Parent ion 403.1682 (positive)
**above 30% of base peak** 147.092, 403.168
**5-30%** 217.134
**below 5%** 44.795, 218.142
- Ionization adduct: [M+H]+
- Formula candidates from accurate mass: C21H26N2O4S (-1.0 ppm), C11H28Cl2N10S (+3.2 ppm), C17H19F5N6 (+4.4 ppm), C18H28Cl2N4O2 (+5.0 ppm); 68 CHNOPSFCl formulas within 5 ppm
- Based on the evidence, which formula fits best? C21H26N2O4S
- Loss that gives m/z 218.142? C8H9O3S
- What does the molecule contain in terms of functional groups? amide, methoxy, aniline nitrogen, sulfonamide, benzene ring
- Inferred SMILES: COc1ccc(S(=O)(=O)Nc2ccc3c(c2)CCCN3C(=O)C(C)C)cc1C
- MS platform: Orbitrap ID-X
- Which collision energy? 20% (normalized)
